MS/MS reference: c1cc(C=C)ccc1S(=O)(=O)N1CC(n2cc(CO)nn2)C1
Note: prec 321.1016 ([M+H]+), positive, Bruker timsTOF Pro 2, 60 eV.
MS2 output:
mz,intensity
77.040,100
102.047,9
103.055,89
